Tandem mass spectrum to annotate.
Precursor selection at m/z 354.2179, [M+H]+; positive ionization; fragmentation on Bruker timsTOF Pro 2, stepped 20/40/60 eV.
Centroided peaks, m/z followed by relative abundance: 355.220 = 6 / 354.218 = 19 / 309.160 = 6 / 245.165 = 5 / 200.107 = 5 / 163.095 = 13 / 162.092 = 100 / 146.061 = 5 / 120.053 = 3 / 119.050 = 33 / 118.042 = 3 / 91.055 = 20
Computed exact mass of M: 353.2103
Deduce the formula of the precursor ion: C21H28N3O2+
Write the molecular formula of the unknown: C21H27N3O2
Which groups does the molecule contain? amide; tertiary amine; benzene ring; pyridine; piperidine
Connectivity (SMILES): N(C)(C)Cc1ccccc1C(=O)N1CCC(Oc2ccncc2C)CC1
